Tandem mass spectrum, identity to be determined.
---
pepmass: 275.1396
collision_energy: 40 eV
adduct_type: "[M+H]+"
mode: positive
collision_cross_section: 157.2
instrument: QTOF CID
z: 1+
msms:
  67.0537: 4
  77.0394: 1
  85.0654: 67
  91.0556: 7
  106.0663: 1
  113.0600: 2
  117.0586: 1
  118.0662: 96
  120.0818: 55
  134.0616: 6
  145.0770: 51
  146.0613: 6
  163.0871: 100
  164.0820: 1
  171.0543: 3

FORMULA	C15H18N2O3
GROUPS	amide; lactam; benzene ring
SMILES	CC1CCOC1C(=O)N1CCNC(=O)c2ccccc21
